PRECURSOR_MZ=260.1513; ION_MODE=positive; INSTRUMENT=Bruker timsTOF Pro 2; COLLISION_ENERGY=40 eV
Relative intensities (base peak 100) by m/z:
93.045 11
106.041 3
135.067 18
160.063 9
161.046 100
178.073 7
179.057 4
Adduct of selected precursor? [M+H]+
Predicted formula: C13H17N5O
Candidate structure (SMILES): Cc1ccnc2nc(C(=O)NCC3CCCC3)nn12
